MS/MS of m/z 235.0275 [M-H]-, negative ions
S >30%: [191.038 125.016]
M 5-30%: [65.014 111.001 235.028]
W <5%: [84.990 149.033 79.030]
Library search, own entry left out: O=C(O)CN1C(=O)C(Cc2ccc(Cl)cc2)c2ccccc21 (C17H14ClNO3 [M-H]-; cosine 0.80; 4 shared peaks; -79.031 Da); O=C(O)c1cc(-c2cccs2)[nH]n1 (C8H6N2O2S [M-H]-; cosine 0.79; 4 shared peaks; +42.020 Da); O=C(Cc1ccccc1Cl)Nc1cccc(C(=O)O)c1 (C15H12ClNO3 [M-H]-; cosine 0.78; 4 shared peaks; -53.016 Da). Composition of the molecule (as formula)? C11H9ClN2O2. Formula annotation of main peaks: 191.038 C10H8ClN2-; 125.016 C7H6Cl-; 111.001 C6H4Cl-; 65.014 C3HN2-. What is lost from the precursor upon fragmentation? CO2 (carbon dioxide) to 191.038. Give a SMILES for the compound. n1(Cc2ccc(Cl)cc2)cc(C(=O)O)cn1. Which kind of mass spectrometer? Orbitrap ID-X, MSn scans merged into one pseudo-MS2. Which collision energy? NCE 20/30/40/60 merged.
